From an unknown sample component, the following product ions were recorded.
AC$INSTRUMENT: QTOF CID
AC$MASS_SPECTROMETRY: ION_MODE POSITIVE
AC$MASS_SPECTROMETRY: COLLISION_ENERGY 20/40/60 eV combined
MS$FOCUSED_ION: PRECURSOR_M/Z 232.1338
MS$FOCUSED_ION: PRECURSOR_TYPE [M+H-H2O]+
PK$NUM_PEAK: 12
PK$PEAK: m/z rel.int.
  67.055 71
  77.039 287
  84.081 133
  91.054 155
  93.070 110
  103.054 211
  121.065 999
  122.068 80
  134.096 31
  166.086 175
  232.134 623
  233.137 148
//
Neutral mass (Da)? 249.1365
Peak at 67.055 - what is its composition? C5H7+
Mass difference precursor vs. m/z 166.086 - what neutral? C5H6
Chemical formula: C14H19NO3
Ring/double-bond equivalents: 6
Structure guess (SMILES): CC(C(=O)NC1CCC(O)C1)c1cccc(O)c1
